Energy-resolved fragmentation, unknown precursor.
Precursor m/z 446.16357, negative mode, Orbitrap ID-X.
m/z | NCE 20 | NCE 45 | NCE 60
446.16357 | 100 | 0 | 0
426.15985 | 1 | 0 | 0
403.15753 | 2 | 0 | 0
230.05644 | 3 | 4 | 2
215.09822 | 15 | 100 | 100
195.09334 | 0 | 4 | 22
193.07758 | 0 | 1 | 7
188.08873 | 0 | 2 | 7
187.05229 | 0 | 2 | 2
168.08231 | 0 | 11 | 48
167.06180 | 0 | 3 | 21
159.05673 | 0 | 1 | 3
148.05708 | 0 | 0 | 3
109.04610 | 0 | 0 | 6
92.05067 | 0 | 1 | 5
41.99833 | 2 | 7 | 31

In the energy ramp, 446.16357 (C24H21FN5O3-) starts as the base peak and 215.09822 (C13H12FN2-) ends as it.
1. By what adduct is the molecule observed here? [M-H]-
2. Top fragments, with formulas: 215.09822 C13H12FN2-; 195.09334 C13H11N2-; 167.06180 C11H7N2-; 41.99833 CNO-
3. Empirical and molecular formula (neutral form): C24H22FN5O3
4. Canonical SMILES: Cc1ccc(-n2nc(C(=O)Nc3cccc(C4(C)NC(=O)NC4=O)c3)c3c2CCC3)c(F)c1
